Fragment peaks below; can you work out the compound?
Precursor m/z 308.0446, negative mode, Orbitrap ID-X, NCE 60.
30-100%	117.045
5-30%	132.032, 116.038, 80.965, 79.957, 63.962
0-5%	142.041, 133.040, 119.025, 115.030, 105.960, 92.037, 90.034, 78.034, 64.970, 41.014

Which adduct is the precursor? [M-H]-
Calculate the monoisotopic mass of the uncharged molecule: 309.0532
Molecular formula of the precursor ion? C11H10N5O4S-
Which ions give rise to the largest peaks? 79.957 O3S-, 63.962 O2S-
Suggest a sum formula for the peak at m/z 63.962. O2S-
What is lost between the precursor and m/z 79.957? C11H10N5O
What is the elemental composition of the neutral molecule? C11H11N5O4S
Number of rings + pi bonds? 9
Notes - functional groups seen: carboxylic acid; sulfonamide; benzene ring
Predicted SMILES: O=C(O)C1(NS(=O)(=O)c2ccc(-n3cnnn3)cc2)CC1
